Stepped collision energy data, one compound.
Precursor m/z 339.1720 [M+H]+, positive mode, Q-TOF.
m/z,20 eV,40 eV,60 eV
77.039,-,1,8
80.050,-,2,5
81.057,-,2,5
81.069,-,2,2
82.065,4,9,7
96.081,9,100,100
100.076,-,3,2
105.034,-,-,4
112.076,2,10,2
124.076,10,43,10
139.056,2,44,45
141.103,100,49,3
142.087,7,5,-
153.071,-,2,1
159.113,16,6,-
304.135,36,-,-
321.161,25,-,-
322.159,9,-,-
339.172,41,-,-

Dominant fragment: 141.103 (C7H13N2O+) at low energy, 96.081 (C6H10N+) at high energy.
Q: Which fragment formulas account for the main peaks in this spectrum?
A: 321.161 C17H22FN2O3+; 304.135 C17H19FNO3+; 159.113 C7H15N2O2+; 141.103 C7H13N2O+; 139.056 C8H8FO+; 124.076 C7H10NO+; 112.076 C6H10NO+; 96.081 C6H10N+
Q: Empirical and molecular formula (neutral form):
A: C17H23FN2O4
Q: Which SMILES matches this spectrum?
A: COc1ccc(CCC(=O)N2CCCC(O)(CC(N)=O)C2)cc1F
